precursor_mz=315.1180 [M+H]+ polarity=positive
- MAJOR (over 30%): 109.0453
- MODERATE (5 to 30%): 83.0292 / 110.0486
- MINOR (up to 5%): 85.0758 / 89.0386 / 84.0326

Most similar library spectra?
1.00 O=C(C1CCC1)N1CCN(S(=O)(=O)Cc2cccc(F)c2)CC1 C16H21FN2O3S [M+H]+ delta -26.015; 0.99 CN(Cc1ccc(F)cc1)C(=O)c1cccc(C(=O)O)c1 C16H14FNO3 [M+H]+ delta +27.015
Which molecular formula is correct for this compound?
C14H19FN2O3S
Formula, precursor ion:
C14H20FN2O3S+
Which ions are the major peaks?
109.0453 C7H6F+
Substructure-indicative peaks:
109.0453 = fluorobenzyl
Double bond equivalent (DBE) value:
6
Please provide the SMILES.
CCC(=O)N1CCN(S(=O)(=O)Cc2cccc(F)c2)CC1
Which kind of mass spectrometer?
Bruker timsTOF Pro 2
Collision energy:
60 eV
Collision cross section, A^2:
168.1
